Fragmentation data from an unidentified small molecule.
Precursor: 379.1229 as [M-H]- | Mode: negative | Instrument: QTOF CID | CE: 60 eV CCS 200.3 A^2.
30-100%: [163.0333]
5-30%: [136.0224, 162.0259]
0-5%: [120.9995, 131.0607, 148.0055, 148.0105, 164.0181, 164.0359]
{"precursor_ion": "C20H19N4O2S-", "formula": "C20H20N4O2S", "rdbe": "13", "groups": "amide, benzene ring, pyridine, piperidine, thiazole", "smiles": "C1CN(C(=O)c2ccccn2)CCC1C(=O)Nc1nc2c(C)cccc2s1", "name": "N-(4-methyl-1,3-benzothiazol-2-yl)-1-(pyridine-2-carbonyl)piperidine-4-carboxamide"}
